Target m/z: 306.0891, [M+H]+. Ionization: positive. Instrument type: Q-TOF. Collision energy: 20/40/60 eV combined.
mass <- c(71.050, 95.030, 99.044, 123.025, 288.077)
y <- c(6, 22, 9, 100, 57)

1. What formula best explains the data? C14H12FN3O4
2. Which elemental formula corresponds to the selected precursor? C14H13FN3O4+
3. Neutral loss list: H2O (water) to 288.077
4. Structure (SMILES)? O=C(NC1CC(C(=O)O)C1)c1noc(-c2cccc(F)c2)n1
5. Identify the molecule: (1r,3r)-3-[5-(3-fluorophenyl)-1,2,4-oxadiazole-3-amido]cyclobutane-1-carboxylic acid
